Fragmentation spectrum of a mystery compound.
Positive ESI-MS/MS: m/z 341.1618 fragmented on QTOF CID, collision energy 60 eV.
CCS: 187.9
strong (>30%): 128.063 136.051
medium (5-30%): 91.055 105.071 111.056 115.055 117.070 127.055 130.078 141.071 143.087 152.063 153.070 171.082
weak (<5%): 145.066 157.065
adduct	[M+H]+
formula	C18H20N4O3
groups	carboxylic acid, urea, benzene ring, piperidine
smiles	Cc1nnccc1NC(=O)N1CCC(c2ccccc2C(=O)O)CC1
